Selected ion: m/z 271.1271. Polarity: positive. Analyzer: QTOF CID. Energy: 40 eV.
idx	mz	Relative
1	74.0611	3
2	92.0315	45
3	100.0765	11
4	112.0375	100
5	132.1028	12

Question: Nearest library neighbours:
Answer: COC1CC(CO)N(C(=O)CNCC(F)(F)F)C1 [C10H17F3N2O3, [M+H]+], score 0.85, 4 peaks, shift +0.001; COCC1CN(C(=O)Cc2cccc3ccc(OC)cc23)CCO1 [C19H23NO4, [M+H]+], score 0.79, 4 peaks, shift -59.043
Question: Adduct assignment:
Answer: [M+H]+
Question: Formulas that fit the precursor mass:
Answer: C11H21F2O3P (+0.7 ppm), C10H17F3N2O3 (+2.6 ppm), C18H16F2 (-8.1 ppm); 22 CHNOPSFCl formulas within 10 ppm
Question: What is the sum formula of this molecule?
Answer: C10H17F3N2O3
Question: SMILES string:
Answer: COCC1CN(C(=O)CNCC(F)(F)F)CCO1
